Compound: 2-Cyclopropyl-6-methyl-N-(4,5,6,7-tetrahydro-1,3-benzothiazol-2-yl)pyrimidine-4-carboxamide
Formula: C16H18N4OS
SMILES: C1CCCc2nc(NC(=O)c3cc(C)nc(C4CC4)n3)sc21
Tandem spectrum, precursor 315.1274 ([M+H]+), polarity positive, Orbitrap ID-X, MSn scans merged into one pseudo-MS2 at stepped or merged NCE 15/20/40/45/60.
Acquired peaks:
mz|rel. int.
315.1273|100
297.1169|4
287.1325|2
181.0429|17
153.0115|3
135.0915|70
133.0758|31
92.0493|4
68.0493|20
66.0337|5
41.0386|5
